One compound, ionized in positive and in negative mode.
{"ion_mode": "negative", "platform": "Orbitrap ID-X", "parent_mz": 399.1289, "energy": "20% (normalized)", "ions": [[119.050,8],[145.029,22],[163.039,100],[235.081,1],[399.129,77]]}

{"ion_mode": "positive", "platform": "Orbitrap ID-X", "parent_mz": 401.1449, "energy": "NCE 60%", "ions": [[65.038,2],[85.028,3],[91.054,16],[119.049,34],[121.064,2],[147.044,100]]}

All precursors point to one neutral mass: 400.1362 from 399.1289 as [M-H]-; 400.1376 from 401.1449 as [M+H]+.
What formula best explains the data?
C18H24O10
Determine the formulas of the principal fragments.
from the [M+H]+ precursor, 147.044 C9H7O2+, 119.049 C8H7O+, 91.054 C7H7+
Common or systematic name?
Regaloside A
Give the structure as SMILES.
O=C(C=Cc1ccc(O)cc1)OCC(O)COC1OC(CO)C(O)C(O)C1O
Best-known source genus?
Lilium
